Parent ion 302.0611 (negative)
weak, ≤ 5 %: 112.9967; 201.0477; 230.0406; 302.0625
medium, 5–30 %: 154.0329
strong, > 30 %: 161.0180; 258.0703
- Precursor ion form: [M-H]-
- Write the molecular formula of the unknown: C14H13N3O3S
- Can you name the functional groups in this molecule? carboxylic acid; amide; pyridine; pyrrolidine; thiazole
- In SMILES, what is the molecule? O=C(O)C1CCCN1C(=O)c1cnc(-c2ccncc2)s1
- Instrument: Bruker timsTOF Pro 2
- CE: stepped 20/40 eV
- Collision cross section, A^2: 172.7
